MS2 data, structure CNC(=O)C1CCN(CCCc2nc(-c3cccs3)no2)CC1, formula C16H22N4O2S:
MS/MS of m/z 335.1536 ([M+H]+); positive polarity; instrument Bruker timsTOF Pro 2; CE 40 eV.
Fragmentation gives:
ABUNDANT: [193.044 [C9H9N2OS+], 150.997 [C6H3N2OS+], 152.107 [C9H14NO+], 98.060 [C5H8NO+]]
LESS ABUNDANT: [180.102, 165.048 [C8H9N2S+], 123.001 [C5H3N2S+], 112.076 [C6H10NO+], 124.076 [C7H10NO+], 211.144, 126.091 [C7H12NO+], 124.113 [C8H14N+], 82.066 [C5H8N+], 304.112 [C15H18N3O2S+], 137.016 [C6H5N2S+]]
Collision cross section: 173.7
